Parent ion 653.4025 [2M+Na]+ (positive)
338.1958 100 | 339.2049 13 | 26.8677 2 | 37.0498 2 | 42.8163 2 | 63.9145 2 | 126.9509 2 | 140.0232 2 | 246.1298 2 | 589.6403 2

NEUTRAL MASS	315.2059
FORMULA	C17H25N5O
FRAGMENTS	338.1958 C17H25N5NaO+
SMILES	CC(C)N(C)CC(=O)N1CCN(c2cccc3[nH]ncc23)CC1
NAME	1-[4-(1H-indazol-4-yl)piperazin-1-yl]-2-[methyl(propan-2-yl)amino]ethan-1-one
INSTRUMENT	Bruker timsTOF Pro 2
COLLISION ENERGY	20 eV
CCS	269.4
